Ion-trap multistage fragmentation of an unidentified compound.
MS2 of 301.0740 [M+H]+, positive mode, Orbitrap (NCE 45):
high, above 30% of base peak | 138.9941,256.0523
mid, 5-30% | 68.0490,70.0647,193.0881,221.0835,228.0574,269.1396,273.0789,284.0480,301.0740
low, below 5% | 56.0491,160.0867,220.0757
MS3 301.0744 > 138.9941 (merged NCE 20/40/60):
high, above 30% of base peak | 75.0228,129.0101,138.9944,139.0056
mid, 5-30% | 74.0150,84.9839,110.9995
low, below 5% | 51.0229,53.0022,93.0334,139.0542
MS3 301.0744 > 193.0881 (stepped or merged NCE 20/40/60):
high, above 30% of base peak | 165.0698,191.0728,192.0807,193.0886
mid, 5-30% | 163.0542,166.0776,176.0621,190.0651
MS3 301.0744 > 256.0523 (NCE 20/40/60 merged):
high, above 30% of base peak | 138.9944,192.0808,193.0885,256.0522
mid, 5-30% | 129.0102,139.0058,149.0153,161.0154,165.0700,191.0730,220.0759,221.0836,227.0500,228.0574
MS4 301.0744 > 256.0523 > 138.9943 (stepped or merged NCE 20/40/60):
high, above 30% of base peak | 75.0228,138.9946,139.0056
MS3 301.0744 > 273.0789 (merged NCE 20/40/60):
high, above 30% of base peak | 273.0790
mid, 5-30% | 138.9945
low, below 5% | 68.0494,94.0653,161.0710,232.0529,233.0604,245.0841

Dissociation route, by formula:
C16H14ClN2O2+ -(C2H3ClNO2)-> C14H11N+
C16H14ClN2O2+ -(CH3NO)-> C15H11ClNO+
C16H14ClN2O2+ -(CO)-> C15H14ClN2O+
MolecularFormula:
C16H13ClN2O2
Structure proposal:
N#Cc1c(N2CCCC2)cc(-c2ccc(Cl)cc2)oc1=O
